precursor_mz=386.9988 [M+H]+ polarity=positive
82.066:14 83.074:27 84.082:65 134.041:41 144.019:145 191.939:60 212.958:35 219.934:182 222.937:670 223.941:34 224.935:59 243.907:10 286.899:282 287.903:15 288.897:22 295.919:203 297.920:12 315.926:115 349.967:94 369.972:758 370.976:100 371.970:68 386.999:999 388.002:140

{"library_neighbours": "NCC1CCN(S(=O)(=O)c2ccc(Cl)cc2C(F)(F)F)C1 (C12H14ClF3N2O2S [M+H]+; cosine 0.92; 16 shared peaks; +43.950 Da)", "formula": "C12H14BrF3N2O2S", "fragments": "369.972 C12H12BrF3NO2S+, 349.967 C12H11BrF2NO2S+, 315.926 C8H6BrF3NO2S+, 295.919 C8H5BrF2NO2S+, 286.899 C7H3BrF3O2S+, 222.937 C7H3BrF3+, 144.019 C7H3F3+, 84.082 C5H10N+", "neutral_losses": "H3N (ammonia) to 369.972", "smiles": "O=S(=O)(c1ccc(Br)cc1C(F)(F)F)N1CCCC1CN", "instrument": "Bruker timsTOF Pro 2", "collision_energy": "stepped 20/40/60 eV", "ccs": "171.6"}
